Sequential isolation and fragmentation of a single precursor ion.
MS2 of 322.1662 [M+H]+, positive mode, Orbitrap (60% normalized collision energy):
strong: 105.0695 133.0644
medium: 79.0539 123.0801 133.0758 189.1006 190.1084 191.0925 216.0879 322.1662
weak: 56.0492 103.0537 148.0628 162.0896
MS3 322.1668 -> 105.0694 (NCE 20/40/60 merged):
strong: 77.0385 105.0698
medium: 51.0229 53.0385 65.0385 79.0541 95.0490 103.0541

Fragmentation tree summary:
C18H20N5O+ -(C10H11N5O)-> C8H9+
1. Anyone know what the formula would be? C18H19N5O
2. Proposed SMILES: Cc1ccc(C)c(C(=O)Nc2cnc(-n3nc(C)cc3C)nc2)c1
